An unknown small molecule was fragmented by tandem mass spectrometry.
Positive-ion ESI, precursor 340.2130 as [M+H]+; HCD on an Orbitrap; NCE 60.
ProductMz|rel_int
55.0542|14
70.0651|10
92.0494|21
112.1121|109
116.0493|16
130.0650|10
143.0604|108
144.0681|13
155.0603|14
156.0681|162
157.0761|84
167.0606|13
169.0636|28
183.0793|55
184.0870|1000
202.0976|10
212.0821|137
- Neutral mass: 339.2059
- Ion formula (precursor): C19H26N5O+
- Which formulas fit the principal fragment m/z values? 212.0821 C12H10N3O+; 184.0870 C11H10N3+; 157.0761 C10H9N2+; 156.0681 C10H8N2+; 112.1121 C7H14N+
- Interpret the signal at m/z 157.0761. C10H9N2+
- Seeing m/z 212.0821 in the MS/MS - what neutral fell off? C7H16N2
- So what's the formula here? C19H25N5O
- RDB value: 10
- Which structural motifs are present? amide, secondary amine, aniline nitrogen, benzene ring, piperidine
- SMILES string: Cc1ccc(Nc2cccc(C(=O)NCC3(C)CCNCC3)c2)nn1
